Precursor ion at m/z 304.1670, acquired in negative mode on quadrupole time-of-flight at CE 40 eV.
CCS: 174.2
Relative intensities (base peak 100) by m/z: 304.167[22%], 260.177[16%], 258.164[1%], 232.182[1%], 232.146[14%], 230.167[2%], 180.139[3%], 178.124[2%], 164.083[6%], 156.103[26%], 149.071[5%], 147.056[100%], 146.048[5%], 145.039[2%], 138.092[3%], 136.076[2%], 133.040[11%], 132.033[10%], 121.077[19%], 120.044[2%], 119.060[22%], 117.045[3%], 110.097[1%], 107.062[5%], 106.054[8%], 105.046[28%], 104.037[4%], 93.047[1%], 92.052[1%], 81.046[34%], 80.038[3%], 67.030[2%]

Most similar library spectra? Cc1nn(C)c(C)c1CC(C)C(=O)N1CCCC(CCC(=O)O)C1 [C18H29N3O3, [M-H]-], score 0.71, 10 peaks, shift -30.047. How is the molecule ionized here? [M-H]-. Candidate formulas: C16H23N3O3 (+1.1 ppm), C14H25F2N3S (+1.8 ppm), C13H24FN3O4 (-2.6 ppm), C16H23F4N (-7.8 ppm); 16 CHNOPSFCl formulas within 10 ppm. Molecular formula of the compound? C16H23N3O3. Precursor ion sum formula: C16H22N3O3-. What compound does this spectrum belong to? rac-3-{1-[(1R,2R)-2-(1-methyl-1H-imidazol-5-yl)cyclopropanecarbonyl]piperidin-3-yl}propanoic acid. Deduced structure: Cn1cncc1C1CC1C(=O)N1CCCC(CCC(=O)O)C1.
